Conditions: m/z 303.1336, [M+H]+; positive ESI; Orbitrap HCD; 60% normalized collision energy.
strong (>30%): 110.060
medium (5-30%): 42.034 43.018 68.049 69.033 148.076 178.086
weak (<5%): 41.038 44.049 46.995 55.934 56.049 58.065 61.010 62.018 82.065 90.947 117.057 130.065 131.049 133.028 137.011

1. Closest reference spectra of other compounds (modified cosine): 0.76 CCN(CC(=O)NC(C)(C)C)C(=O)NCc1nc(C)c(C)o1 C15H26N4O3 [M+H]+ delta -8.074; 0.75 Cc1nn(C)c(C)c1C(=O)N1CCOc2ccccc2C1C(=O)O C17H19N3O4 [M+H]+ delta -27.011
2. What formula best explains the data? C16H18N2O4
3. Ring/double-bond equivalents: 9
4. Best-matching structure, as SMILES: Cc1nc(CN2CCOc3ccccc3C2C(=O)O)oc1C
5. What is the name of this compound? 4-[(4,5-dimethyl-1,3-oxazol-2-yl)methyl]-2,3,4,5-tetrahydro-1,4-benzoxazepine-5-carboxylic acid
